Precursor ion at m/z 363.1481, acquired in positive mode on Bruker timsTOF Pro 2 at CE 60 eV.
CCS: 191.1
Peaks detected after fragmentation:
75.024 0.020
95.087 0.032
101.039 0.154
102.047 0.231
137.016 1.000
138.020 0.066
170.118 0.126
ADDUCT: [M+H]+
FORMULA: C19H23ClN2O3
SMILES: Cc1nc(CN2C(C)CCC(C(=O)O)C2C)oc1-c1ccc(Cl)cc1
